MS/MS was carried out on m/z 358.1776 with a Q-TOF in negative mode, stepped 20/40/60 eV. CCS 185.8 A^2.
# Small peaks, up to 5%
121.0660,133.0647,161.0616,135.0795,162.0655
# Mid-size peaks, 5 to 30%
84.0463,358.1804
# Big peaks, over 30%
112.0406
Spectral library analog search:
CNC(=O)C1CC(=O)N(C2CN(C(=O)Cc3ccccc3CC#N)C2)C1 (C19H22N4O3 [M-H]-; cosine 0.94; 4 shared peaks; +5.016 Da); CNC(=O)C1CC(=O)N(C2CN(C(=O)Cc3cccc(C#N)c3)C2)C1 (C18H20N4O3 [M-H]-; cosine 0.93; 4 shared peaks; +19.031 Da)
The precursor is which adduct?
[M-H]-
What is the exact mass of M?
359.1845
Molecular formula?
C19H25N3O4
MS2 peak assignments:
133.0647 C9H9O-, 121.0660 C8H9O-, 112.0406 C5H6NO2-, 84.0463 C4H6NO-
Deduced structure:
CNC(=O)C1CC(=O)N(C2CN(C(=O)COc3cc(C)cc(C)c3)C2)C1
